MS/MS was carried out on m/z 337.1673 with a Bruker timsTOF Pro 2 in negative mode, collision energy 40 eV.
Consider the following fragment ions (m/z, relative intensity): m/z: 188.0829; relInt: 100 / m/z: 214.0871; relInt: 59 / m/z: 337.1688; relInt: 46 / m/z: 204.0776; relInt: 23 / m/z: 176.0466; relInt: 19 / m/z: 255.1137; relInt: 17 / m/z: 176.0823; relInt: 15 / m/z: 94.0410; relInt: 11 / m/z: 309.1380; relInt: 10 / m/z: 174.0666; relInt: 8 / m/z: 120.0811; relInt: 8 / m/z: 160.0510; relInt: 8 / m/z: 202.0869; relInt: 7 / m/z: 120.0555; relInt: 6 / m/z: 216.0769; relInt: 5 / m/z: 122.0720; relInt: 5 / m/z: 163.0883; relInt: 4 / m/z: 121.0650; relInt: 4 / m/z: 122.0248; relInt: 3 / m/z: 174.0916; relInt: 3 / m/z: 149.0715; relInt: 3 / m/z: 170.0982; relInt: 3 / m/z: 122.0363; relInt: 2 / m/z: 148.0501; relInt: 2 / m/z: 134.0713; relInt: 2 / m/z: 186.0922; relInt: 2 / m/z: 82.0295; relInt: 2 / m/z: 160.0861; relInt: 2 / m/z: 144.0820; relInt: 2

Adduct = [M-H]-
Formula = C19H22N4O2
Smiles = CCc1ccccc1N1CC(C(=O)N2CCCc3n[nH]cc32)CC1=O
